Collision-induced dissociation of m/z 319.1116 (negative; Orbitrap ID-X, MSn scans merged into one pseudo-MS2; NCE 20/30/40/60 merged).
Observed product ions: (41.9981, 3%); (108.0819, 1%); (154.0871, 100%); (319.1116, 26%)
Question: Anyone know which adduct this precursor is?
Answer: [M-H]-
Question: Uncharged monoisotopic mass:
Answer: 320.1195
Question: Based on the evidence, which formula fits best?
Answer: C16H20N2O3S
Question: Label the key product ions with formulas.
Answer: 154.0871 C8H12NO2-
Question: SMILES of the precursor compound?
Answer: OC(=O)C1C2CCC(C2)C1NC(=O)Cc1csc(C2CC2)n1
